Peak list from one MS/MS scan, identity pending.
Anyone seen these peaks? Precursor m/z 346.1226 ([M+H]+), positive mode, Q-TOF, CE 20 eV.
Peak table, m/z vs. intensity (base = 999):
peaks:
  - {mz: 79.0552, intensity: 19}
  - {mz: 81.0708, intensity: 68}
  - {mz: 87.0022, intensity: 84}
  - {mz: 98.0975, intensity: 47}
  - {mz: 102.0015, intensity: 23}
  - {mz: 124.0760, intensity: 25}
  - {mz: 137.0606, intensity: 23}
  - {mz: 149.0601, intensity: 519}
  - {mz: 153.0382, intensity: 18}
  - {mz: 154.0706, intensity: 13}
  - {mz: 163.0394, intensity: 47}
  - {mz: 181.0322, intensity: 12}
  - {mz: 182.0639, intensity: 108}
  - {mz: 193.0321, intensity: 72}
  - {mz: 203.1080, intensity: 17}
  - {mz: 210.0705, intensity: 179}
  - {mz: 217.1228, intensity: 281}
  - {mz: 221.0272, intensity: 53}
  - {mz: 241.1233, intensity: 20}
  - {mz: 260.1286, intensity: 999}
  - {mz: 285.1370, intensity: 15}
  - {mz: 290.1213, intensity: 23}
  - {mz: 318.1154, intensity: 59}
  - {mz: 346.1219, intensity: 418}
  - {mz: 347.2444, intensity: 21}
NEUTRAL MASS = 345.1147
PRECURSOR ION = C17H20N3O3S+
FRAGMENTS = 260.1286 C15H18NO3+; 217.1228 C14H17O2+; 149.0601 C9H9O2+
FORMULA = C17H19N3O3S
RDBE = 10
GROUPS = amide, benzene ring
SMILES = O=C(NCC1(c2ccc3c(c2)OCCO3)CCCC1)c1cnns1
